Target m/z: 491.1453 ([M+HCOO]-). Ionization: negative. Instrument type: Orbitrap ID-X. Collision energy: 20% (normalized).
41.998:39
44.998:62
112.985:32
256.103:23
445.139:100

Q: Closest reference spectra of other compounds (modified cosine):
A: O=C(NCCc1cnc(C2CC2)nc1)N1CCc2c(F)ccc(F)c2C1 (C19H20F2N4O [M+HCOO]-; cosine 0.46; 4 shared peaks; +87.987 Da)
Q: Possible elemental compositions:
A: C34H19F (0.0 ppm), C20H23ClN6O4 (+0.4 ppm), C18H27F4O6P (-2.3 ppm), C19H26ClF2N4O2P (+4.7 ppm), C14H25ClF2N6O6 (-4.8 ppm); 130 CHNOPSFCl formulas within 5 ppm
Q: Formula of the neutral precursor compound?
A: C20H23ClN6O4
Q: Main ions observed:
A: 445.139 C20H22ClN6O4-, 41.998 CNO-
Q: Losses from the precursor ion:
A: CH2O2 (formic acid from the adduct) to 445.139
Q: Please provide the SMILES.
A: n1c(CN2CCOCC2)n(CC(N)=O)c2c(=O)n(Cc3ccc(Cl)cc3)c(=O)n(C)c12
